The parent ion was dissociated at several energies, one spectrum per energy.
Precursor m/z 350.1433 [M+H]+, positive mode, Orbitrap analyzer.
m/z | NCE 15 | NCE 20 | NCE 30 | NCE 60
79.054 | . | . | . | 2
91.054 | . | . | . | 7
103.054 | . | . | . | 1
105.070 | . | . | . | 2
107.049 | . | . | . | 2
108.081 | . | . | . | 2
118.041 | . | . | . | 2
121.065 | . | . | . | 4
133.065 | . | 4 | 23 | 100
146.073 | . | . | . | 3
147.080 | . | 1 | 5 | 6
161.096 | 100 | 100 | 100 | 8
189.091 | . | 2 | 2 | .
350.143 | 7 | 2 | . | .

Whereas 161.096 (C11H13O+) is the most intense fragment under gentle conditions, 133.065 (C9H9O+) prevails under harsh ones.
Question: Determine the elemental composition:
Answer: C18H23NO4S
Question: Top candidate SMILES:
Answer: COc1ccc(C2(C(=O)N3CC4CCS(=O)(=O)C4C3)CCC2)cc1
Question: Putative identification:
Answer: rac-(3aR,6aR)-5-[1-(4-methoxyphenyl)cyclobutanecarbonyl]-hexahydro-2H-1lambda6-thieno[2,3-c]pyrrole-1,1-dione
